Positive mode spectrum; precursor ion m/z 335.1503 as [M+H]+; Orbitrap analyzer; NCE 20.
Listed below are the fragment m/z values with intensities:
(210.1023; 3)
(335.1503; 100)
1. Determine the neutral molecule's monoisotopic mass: 334.1430
2. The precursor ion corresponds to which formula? C19H19N4O2+
3. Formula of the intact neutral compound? C19H18N4O2
4. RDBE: 13
5. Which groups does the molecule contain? amide; benzene ring; imidazole
6. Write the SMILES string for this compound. O=C(CNC(=O)C1CC1)Nc1ccc(-n2cnc3ccccc32)cc1
